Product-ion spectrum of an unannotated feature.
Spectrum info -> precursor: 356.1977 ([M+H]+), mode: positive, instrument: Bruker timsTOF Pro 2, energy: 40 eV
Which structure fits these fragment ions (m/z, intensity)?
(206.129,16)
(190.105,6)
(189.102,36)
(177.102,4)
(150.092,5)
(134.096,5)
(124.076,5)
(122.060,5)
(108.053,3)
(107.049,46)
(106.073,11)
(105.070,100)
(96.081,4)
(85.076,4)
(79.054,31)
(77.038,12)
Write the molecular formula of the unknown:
C20H25N3O3
Which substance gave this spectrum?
N-{[(1R,2R,4S)-4-(3-cyclopropyl-1,2,4-oxadiazol-5-yl)-2-hydroxycyclopentyl]methyl}-2-(2-methylphenyl)acetamide
Deduced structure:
Cc1ccccc1CC(=O)NCC1CC(c2nc(C3CC3)no2)CC1O
